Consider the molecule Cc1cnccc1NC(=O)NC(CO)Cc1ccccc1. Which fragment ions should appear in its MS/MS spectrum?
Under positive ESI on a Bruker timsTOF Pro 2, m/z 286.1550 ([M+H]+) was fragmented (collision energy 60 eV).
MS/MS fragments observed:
135.0556	13
109.0763	100
108.0686	12
107.0609	4
94.0525	4
93.0450	8
92.0497	11
91.0545	3
82.0652	4
80.0497	4
Ion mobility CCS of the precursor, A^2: 171.3
